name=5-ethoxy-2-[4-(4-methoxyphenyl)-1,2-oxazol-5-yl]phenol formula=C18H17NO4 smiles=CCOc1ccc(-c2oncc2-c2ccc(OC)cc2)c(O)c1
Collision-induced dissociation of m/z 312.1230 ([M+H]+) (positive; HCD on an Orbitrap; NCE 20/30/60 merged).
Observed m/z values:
+++ (> 30 %): 137.023 165.055 312.123
++ (5–30 %): 81.033 121.064 135.044 148.039 283.122 284.129
